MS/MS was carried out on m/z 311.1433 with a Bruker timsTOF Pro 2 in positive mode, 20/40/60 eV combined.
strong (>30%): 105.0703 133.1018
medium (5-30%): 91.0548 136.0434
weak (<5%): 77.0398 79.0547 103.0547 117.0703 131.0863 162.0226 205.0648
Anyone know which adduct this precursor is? [M+H]+
What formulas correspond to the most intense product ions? 136.0434 C4H10NO2S+, 133.1018 C10H13+, 105.0703 C8H9+
m/z 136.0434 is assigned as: C4H10NO2S+
So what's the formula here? C15H22N2O3S
Index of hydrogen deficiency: 6
Give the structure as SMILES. CCc1ccc(C(C)NC(=O)N2CCS(=O)(=O)CC2)cc1
